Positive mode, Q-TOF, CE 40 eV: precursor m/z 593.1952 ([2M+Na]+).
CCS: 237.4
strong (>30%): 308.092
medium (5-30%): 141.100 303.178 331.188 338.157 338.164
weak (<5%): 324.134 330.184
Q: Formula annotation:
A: C14H12FN5O
Q: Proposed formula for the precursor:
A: C28H24F2N10NaO2+
Q: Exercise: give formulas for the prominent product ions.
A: 308.092 C14H12FN5NaO+
